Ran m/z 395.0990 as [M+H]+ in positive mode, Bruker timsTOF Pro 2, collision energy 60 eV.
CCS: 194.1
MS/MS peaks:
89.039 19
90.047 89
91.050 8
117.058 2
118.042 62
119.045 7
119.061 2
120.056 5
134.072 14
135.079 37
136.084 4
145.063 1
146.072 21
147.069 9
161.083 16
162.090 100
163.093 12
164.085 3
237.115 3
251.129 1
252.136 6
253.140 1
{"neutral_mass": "394.0911", "precursor_ion": "C17H17F2N4O3S+", "fragments": "252.136 C15H16N4+; 161.083 C8H9N4+; 146.072 C8H8N3+; 134.072 C7H8N3+; 89.039 C7H5+", "formula": "C17H16F2N4O3S", "rdbe": "11", "groups": "amide, benzene ring, pyrimidine", "name": "4-(difluoromethanesulfonylmethyl)-N-{5,6-dimethyl-7H-pyrrolo[2,3-d]pyrimidin-4-yl}benzamide", "smiles": "Cc1[nH]c2ncnc(NC(=O)c3ccc(CS(=O)(=O)C(F)F)cc3)c2c1C"}
